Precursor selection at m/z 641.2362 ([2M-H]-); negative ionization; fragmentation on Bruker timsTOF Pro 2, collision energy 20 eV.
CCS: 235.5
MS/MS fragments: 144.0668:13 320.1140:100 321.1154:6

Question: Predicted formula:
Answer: C16H19NO6
Question: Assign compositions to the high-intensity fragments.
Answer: 320.1140 C16H18NO6-; 144.0668 C6H10NO3-
Question: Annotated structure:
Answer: CC1Oc2ccccc2OC1C(=O)N1CCOCC1CC(=O)O
